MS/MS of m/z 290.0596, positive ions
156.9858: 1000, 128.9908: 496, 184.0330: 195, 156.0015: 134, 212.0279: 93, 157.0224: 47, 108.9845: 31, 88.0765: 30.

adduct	[M+H]+
neutral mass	289.0517
formula	C12H13ClFNO4
fragments	212.0279 C10H8ClFNO+, 184.0330 C9H8ClFN+, 156.9858 C7H3ClFO+, 156.0015 C7H4ClFN+, 128.9908 C6H3ClF+, 108.9845 C6H2Cl+, 88.0765 C4H10NO+
rdbe	6
groups	carboxylic acid; amide; methoxy; benzene ring; aryl fluoride; aryl chloride
smiles	COCC(C)(NC(=O)c1ccc(Cl)c(F)c1)C(=O)O
instrument	Bruker timsTOF Pro 2
collision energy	40 eV
ccs	160.8
